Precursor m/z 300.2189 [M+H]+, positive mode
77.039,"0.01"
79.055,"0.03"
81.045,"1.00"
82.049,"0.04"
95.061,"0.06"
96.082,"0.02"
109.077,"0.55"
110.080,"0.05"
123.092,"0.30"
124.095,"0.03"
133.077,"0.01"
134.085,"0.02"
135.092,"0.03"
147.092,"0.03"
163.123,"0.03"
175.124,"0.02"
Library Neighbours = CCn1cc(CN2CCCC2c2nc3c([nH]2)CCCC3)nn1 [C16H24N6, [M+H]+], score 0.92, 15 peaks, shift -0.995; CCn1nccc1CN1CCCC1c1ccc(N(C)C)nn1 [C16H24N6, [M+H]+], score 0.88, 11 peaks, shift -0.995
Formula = C17H25N5
Fragments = 147.092 C9H11N2+, 123.092 C7H11N2+, 109.077 C6H9N2+, 95.061 C5H7N2+, 81.045 C4H5N2+
Groups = tertiary amine; pyrrolidine; imidazole; pyrazole
Smiles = CCn1nccc1CN1CCCC1c1nc2c([nH]1)CCCC2
Instrument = Bruker timsTOF Pro 2
Collision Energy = 60 eV
Ccs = 168.4
